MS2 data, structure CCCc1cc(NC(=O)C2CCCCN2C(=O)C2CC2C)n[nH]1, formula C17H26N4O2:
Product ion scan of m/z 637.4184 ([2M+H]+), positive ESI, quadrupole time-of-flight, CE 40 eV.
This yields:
strong (>30%): 194.1184
medium (5-30%): 84.0819 166.1230
Collision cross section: 266.8
